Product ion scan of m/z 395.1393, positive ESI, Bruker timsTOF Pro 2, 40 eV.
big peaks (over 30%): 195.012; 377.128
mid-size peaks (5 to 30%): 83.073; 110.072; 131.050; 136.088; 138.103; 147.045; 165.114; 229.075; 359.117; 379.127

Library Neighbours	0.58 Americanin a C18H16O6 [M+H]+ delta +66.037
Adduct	[M+H]+
Candidate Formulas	C12H25F2N2O8P (+0.9 ppm), C17H22N4O5S (+2.4 ppm), C15H30ClF2O3PS (+2.6 ppm), C15H19FN8O2S (-3.9 ppm); 156 CHNOPSFCl formulas within 10 ppm
Formula	C17H22N4O5S
Groups	carboxylic acid, sulfonamide, benzene ring, piperidine
Smiles	CCOc1ccc(S(=O)(=O)N2CCCC(c3nncn3C)C2)cc1C(=O)O
Name	2-ethoxy-5-{[3-(4-methyl-4H-1,2,4-triazol-3-yl)piperidin-1-yl]sulfonyl}benzoic acid
